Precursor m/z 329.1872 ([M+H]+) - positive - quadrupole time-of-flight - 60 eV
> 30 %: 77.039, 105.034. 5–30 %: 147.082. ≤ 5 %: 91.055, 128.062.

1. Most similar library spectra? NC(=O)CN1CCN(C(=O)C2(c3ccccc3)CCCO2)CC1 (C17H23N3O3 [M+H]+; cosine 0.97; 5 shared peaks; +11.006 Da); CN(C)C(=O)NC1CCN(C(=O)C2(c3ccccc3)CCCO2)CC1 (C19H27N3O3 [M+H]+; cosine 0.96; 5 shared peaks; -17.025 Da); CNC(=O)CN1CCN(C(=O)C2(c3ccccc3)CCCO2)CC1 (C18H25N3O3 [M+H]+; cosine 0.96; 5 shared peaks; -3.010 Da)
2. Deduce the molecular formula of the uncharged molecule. C19H24N2O3
3. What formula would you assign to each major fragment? 147.082 C10H11O+; 105.034 C7H5O+; 77.039 C6H5+
4. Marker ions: 77.039 = phenyl
5. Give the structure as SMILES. O=C(NC1CN(C(=O)C2(c3ccccc3)CCCO2)C1)C1CCC1
